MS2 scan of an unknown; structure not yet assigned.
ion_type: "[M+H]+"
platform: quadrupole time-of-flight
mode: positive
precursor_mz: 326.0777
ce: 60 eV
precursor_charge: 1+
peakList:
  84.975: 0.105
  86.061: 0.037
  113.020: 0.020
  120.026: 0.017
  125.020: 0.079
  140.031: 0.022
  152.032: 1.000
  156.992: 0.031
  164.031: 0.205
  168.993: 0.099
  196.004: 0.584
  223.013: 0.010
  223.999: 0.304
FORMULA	C14H13F2N3O2S
NAME	4-{[2-(2,6-difluorophenyl)-1,3-thiazol-4-yl]formamido}butanamide
SMILES	NC(=O)CCCNC(=O)c1csc(-c2c(F)cccc2F)n1
